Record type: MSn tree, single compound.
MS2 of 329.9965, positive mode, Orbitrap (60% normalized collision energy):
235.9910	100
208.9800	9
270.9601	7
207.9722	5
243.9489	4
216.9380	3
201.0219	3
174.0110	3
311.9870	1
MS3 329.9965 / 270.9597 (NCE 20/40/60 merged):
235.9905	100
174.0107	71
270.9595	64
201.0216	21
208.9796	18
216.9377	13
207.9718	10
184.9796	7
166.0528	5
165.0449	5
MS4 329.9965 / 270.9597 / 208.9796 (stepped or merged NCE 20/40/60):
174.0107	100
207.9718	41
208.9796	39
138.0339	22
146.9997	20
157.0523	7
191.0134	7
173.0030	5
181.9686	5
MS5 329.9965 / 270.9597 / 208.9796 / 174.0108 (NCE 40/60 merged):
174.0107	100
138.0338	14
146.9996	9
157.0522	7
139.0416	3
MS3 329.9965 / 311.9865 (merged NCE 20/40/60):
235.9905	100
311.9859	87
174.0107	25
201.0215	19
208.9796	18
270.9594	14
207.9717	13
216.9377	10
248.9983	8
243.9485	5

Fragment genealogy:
C13H11Cl3N3O+, minus C2H5NO gives C11H6Cl3N2+
C13H11Cl3N3O+, minus H2O gives C13H9Cl3N3+
Q: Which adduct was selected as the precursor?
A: [M+H]+
Q: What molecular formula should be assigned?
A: C13H10Cl3N3O
Q: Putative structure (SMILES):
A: N(C)C(=O)c1ccc(-c2cc(Cl)cc(Cl)c2Cl)c(N)n1
